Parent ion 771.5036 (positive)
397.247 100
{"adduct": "[2M+Na]+", "formula": "C22H34N2O3", "rdbe": "7", "instrument": "Bruker timsTOF Pro 2", "collision_energy": "40 eV", "ccs": "282.2"}
